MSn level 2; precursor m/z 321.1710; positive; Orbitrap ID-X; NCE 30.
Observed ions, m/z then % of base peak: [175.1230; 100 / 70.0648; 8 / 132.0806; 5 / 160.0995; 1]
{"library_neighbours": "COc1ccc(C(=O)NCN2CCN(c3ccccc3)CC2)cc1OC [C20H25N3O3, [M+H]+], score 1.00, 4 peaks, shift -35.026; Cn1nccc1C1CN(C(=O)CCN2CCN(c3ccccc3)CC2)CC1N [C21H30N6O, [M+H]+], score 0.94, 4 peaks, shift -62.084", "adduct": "[M+H]+", "candidate_formulas": "C19H20N4O (0.0 ppm), C13H25ClF4N2 (-1.6 ppm), C16H29FOS2 (-2.1 ppm), C16H21FN4O2 (-3.5 ppm); 15 CHNOPSFCl formulas within 5 ppm", "formula": "C19H20N4O", "fragments": "175.1230 C11H15N2+, 132.0806 C9H10N+, 70.0648 C4H8N+", "rdbe": "12", "groups": "tertiary amine; aniline nitrogen; benzene ring; piperazine", "smiles": "c1ccc(-c2nnc(CN3CCN(c4ccccc4)CC3)o2)cc1"}
